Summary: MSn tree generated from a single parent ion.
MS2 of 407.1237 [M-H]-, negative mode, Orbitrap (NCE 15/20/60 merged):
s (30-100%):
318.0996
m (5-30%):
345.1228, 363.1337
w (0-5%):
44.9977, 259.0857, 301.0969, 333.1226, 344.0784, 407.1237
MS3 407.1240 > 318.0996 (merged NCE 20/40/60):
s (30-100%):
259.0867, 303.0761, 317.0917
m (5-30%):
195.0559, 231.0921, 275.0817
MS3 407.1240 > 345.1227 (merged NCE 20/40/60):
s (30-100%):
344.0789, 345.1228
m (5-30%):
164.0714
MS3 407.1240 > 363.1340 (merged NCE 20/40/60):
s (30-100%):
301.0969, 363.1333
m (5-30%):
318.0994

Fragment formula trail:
C22H19N2O6- -(CH2O3)-> C21H17N2O3-
C22H19N2O6- -(CO2)-> C21H19N2O4-
Determine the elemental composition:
C22H20N2O6
Give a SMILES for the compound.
CCC1(O)C(=O)OCc2c1cc1n(c2=O)C(OCCO)c2cc3ccccc3nc2-1
